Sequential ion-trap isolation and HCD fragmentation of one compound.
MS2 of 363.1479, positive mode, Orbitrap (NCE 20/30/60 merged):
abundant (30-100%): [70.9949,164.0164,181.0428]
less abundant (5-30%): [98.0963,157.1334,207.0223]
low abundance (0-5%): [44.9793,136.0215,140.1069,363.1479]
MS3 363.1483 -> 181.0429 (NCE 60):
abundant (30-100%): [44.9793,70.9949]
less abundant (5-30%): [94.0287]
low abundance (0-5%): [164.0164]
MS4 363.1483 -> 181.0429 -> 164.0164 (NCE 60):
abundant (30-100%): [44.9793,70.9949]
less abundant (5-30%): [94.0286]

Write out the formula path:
C17H23N4O3S+ -(C9H14N2O2)-> C8H9N2OS+ -(H3N)-> C8H6NOS+
{"adduct": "[M+H]+", "formula": "C17H22N4O3S", "smiles": "CC(=O)N1CCC(CNC(=O)NCc2csc(-c3ccco3)n2)CC1"}
